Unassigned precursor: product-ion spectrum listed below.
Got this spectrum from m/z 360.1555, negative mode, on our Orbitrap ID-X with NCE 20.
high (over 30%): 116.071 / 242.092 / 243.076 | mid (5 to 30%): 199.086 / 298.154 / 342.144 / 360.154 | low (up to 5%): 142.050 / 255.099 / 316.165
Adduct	[M-H]-
Formula	C18H23N3O5
Class	Carboxylic acids and derivatives
Smiles	CC(C)C(NC(=O)C(C(C)C)n1c(=O)[nH]c2ccccc2c1=O)C(=O)O
Name	(S)-2-((S)-2-(2,4-dioxo-1,2-dihydroquinazolin-3(4H)-yl)-3-methylbutanamido)-3-methylbutanoic acid
